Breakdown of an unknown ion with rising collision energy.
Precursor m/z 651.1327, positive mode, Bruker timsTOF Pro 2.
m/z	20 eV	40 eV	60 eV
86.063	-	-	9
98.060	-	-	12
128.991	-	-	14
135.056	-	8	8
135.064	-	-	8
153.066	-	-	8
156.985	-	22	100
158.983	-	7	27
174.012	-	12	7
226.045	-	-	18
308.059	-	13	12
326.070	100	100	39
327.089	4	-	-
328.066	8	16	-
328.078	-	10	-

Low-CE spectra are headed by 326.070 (C14H14ClFN3O3+); high-CE spectra are headed by 156.985 (C7H3ClFO+).
Adduct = [2M+H]+
Fragments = 326.070 C14H14ClFN3O3+; 174.012 C7H6ClFNO+; 156.985 C7H3ClFO+; 98.060 C5H8NO+
Formula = C14H13ClFN3O3
Smiles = O=C(NC1COCC1Oc1cn[nH]c1)c1cccc(F)c1Cl
